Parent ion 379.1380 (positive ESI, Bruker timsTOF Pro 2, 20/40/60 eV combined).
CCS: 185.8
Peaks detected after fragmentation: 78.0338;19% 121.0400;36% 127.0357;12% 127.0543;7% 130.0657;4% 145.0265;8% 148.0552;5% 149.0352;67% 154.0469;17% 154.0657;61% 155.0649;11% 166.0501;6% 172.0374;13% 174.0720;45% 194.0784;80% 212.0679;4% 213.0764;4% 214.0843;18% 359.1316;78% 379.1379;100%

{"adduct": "[M+H]+", "formula": "C18H17F3N4O2", "smiles": "C(N)(=O)c1ccc(C(=O)NC2CCN(c3ccccc3C(F)(F)F)C2)cn1"}
